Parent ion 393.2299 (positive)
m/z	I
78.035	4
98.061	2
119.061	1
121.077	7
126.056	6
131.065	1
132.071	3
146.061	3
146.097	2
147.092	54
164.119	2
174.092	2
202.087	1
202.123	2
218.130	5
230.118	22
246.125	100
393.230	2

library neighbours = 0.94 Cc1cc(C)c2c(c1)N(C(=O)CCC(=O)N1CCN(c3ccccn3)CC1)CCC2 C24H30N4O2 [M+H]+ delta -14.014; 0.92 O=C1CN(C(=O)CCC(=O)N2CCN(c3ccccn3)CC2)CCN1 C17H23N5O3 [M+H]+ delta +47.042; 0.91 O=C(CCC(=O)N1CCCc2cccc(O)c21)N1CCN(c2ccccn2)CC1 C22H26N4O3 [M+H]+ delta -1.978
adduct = [M+H]+
neutral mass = 392.2212
candidate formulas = C17H30F2N4O4 (-2.3 ppm), C15H33ClN8S (-2.9 ppm), C23H28N4O2 (+3.6 ppm), C14H31F3N4O5 (-5.2 ppm); 54 CHNOPSFCl formulas within 10 ppm
formula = C23H28N4O2
smiles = Cc1ccc2c(c1)N(C(=O)CCC(=O)N1CCN(c3ccccn3)CC1)CCC2
name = 1-(7-methyl-1,2,3,4-tetrahydroquinolin-1-yl)-4-[4-(pyridin-2-yl)piperazin-1-yl]butane-1,4-dione
instrument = Bruker timsTOF Pro 2
collision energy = 20/40/60 eV combined
ccs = 188.1
